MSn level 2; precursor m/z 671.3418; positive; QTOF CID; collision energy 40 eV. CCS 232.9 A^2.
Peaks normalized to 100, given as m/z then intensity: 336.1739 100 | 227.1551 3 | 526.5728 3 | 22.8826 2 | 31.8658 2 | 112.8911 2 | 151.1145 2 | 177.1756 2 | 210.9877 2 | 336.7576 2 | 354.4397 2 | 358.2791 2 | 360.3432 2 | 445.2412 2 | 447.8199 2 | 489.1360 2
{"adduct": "[2M+H]+", "formula": "C17H25N3O2S", "smiles": "CCNS(=O)(=O)c1ccc2c(c1)N(CC(C)(C)CCC#N)CC2"}
